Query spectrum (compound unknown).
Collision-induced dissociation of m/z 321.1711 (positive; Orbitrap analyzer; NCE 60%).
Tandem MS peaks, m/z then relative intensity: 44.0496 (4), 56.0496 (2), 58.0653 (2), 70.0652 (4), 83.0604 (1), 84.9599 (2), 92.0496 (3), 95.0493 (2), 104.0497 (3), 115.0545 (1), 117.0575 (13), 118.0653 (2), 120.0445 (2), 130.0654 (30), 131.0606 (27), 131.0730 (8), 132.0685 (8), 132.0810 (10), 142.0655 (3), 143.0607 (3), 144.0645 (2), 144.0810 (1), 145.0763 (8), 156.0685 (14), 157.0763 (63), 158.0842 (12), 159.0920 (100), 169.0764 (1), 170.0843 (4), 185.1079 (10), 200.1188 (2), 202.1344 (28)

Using [M+H]+, the arithmetic 321.1711 - 1.0073 gives 320.1638 Da for M.
Q: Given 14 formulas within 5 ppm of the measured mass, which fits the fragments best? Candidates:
C19H20N4O +0.4 ppm, 99%
C9H18F2N10O +1.6 ppm, 80%
C16H21FN4O2 -3.2 ppm, 99%
C8H23ClF2N8O -4.1 ppm, 45%
C17H25N2O2P -4.8 ppm, 91%
Parsimony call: C19H20N4O (+0.4 ppm, RDBE 12) beats C16H21FN4O2, which covers the fragments equally but needs more heteroatom kinds.
So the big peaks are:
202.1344 C12H16N3+, loss of C7H5NO
159.0920 C10H11N2+, loss of C9H10N2O
157.0763 C10H9N2+, loss of C9H12N2O
131.0606 C8H7N2+, loss of C11H14N2O
130.0654 C9H8N+, loss of C10H13N3O
Assign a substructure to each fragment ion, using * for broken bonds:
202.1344 *N1CCN(c2cccc3[nH]ccc23)CC1
131.0606 *N(*)c1cccc2[nH]ccc12
The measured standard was iGOT1-01 (C19H20N4O), SMILES O=C(Nc1ccccc1)N1CCN(c2cccc3[nH]ccc23)CC1.
